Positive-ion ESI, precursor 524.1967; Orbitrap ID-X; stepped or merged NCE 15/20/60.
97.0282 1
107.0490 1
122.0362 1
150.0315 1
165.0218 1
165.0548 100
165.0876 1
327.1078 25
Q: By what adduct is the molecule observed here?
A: [M+NH4]+
Q: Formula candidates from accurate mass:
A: C21H30O14 (-1.3 ppm), C20H29Cl2F5N4O (-1.9 ppm), C27H19FN8O2 (+2.7 ppm); 221 CHNOPSFCl formulas within 5 ppm
Q: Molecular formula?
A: C21H30O14
Q: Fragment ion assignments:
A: 327.1078 C15H19O8+; 165.0548 C9H9O3+
Q: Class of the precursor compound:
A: Organic oxygen compounds > Organooxygen compounds > Carbohydrates and carbohydrate conjugates
Q: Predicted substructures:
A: ester, phenol, alcohol, methoxy, benzene ring
Q: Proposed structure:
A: COc1cc(O)cc(C)c1C(=O)OC1C(CO)OC(OC2C(O)C(O)C(O)C(O)C2O)C(O)C1O
